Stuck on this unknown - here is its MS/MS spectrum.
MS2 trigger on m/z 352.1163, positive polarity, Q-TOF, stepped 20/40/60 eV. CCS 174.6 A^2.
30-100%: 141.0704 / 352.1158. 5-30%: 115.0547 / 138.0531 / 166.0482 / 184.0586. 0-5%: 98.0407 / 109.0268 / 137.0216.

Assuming [M+H]+, what neutral mass results? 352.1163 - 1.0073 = 351.1090 Da.
Of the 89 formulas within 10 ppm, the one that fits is C18H16F3NO3 (+2.3 ppm, RDBE 10).
The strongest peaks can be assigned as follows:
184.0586 C6H9F3NO2+, loss of C12H8O
166.0482 C6H7F3NO+, loss of C12H10O2
141.0704 C11H9+, loss of C7H8F3NO3
138.0531 C5H7F3N+, loss of C13H10O3
Parts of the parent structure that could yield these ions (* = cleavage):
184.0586 *N1CC(C(=O)O)C(C(F)(F)F)C1
141.0704 *Cc1cccc2ccccc12
138.0531 *C1CN(*)CC1C(F)(F)F
Result: (3S,4S)-1-[2-(naphthalen-1-yl)acetyl]-4-(trifluoromethyl)pyrrolidine-3-carboxylic acid | C18H16F3NO3 | O=C(O)C1CN(C(=O)Cc2cccc3ccccc23)CC1C(F)(F)F
